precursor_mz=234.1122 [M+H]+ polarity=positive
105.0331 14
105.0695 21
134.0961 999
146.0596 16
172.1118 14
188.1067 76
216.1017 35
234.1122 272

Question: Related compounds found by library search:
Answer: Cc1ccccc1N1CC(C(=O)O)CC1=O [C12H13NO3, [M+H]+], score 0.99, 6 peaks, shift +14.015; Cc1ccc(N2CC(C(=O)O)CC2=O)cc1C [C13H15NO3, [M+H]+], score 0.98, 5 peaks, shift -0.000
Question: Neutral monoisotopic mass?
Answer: 233.1052
Question: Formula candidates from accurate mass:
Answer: C11H17F2NS (-0.2 ppm), C13H15NO3 (-1.2 ppm), C8H16ClN5O (+2.5 ppm), C6H15N7OS (-4.1 ppm), C8H15F4NO2 (+4.4 ppm); 6 CHNOPSFCl formulas within 5 ppm
Question: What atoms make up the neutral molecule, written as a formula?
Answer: C13H15NO3
Question: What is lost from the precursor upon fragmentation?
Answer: H2O (water) to 216.1017, CH2O2 (formic acid (or H2O + CO)) to 188.1067
Question: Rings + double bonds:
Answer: 7
Question: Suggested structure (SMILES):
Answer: Cc1cccc(N2CC(C(=O)O)CC2=O)c1C
Question: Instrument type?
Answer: Orbitrap ID-X
Question: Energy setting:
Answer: NCE 30%
